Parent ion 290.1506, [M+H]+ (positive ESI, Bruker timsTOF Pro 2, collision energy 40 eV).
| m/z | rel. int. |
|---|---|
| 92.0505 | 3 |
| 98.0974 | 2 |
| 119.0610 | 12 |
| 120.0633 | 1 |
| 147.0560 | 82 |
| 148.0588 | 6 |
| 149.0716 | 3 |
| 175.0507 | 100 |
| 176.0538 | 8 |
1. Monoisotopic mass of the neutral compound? 289.1426
2. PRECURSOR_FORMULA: C15H20N3O3+
3. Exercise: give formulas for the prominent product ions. 175.0507 C9H7N2O2+, 147.0560 C8H7N2O+, 119.0610 C7H7N2+
4. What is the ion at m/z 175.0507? C9H7N2O2+
5. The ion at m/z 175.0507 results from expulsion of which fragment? C6H13NO
6. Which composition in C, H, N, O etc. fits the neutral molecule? C15H19N3O3
7. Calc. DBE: 8
8. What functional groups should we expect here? amide, alcohol, benzene ring, imidazole
9. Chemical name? N-{[1-(hydroxymethyl)cyclopropyl]methyl}-N,3-dimethyl-2-oxo-2,3-dihydro-1H-1,3-benzodiazole-5-carboxamide
10. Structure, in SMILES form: CN(CC1(CO)CC1)C(=O)c1ccc2[nH]c(=O)n(C)c2c1
